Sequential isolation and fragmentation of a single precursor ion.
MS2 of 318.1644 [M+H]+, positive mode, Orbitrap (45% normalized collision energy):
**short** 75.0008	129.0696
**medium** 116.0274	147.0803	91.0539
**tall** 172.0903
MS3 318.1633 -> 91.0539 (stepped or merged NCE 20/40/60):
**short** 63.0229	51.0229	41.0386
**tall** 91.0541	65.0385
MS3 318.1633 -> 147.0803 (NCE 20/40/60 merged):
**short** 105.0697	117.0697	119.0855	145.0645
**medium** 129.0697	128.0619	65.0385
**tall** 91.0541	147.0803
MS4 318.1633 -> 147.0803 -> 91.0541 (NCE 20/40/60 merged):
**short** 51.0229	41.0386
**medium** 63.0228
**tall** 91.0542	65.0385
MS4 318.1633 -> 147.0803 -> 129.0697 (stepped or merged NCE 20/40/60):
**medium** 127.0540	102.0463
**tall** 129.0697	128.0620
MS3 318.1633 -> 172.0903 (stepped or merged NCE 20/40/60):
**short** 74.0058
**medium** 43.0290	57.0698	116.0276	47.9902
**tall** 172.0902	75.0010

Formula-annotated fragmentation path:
C17H24N3OS+ -(C10H17N3OS)-> C7H7+
C17H24N3OS+ -(C7H13N3S)-> C10H11O+ -(C3H4O)-> C7H7+
C17H24N3OS+ -(C7H13N3S)-> C10H11O+ -(H2O)-> C10H9+
C17H24N3OS+ -(C10H10O)-> C7H14N3S+
Chemical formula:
C17H23N3OS
Assigned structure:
CC(C)(C)Cc1nnc(NC(=O)CCCc2ccccc2)s1
